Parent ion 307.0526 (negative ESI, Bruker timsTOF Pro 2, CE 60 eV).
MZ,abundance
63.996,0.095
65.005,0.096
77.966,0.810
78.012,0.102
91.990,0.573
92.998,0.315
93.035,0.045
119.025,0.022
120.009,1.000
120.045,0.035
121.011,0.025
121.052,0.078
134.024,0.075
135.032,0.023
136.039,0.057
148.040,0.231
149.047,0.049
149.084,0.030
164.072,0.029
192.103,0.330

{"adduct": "[M-H]-", "candidate_formulas": "C11H17ClN2O4S (+0.4 ppm), C15H11F3N2S (+1.2 ppm), C17H9F5 (-8.3 ppm); 79 CHNOPSFCl formulas within 10 ppm", "formula": "C11H17ClN2O4S", "fragments": "192.103 C11H14NO2-, 92.998 C5HO2-, 77.966 NO2S-", "smiles": "c1(S(N)(=O)=O)cc(C(=O)N(CC)CCCC)oc1Cl"}
